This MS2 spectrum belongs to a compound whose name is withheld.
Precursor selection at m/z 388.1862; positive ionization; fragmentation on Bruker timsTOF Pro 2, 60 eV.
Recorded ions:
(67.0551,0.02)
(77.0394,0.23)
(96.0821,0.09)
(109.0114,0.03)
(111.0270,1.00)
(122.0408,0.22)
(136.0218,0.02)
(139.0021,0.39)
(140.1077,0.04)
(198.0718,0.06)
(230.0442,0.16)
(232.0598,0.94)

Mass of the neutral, [M+H]+ basis: 388.1862 - 1.0073 = 387.1789 Da
formula_candidates=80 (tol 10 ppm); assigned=C21H26FN3OS; error=+2.2 ppm; rdbe=10
Taking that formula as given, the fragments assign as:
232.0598 C13H11FNS+, loss of C8H16N2O
230.0442 C13H9FNS+, loss of C8H18N2O
140.1077 C8H14NO+, loss of C13H13FN2S
96.0821 C6H10N+, loss of C15H17FN2OS
Give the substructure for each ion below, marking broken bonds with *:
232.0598 *C1CCCc2nc(-c3ccc(F)cc3)sc21
230.0442 *C1CCCc2nc(-c3ccc(F)cc3)sc21
140.1077 *C(=O)CC1CCN(C)CC1
96.0821 *C1CCN(C)CC1
These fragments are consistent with N-[2-(4-fluorophenyl)-4,5,6,7-tetrahydro-1,3-benzothiazol-7-yl]-2-(1-methylpiperidin-4-yl)acetamide, C21H26FN3OS (CN1CCC(CC(=O)NC2CCCc3nc(-c4ccc(F)cc4)sc32)CC1).
